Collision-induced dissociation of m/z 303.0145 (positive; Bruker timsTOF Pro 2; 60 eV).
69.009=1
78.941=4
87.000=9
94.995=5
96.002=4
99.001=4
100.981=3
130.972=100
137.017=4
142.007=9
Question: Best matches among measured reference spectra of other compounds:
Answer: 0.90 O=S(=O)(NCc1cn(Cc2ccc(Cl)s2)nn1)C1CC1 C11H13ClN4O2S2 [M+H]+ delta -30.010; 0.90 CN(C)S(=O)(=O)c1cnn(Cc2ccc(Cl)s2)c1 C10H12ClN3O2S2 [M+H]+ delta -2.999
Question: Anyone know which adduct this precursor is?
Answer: [M+H]+
Question: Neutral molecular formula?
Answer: C10H11ClN4OS2
Question: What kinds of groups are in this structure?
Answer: urea; thiophene; aryl chloride
Question: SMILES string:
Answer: Cc1nnc(NC(=O)N(C)Cc2ccc(Cl)s2)s1
Question: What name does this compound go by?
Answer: 3-[(5-chlorothiophen-2-yl)methyl]-3-methyl-1-(5-methyl-1,3,4-thiadiazol-2-yl)urea
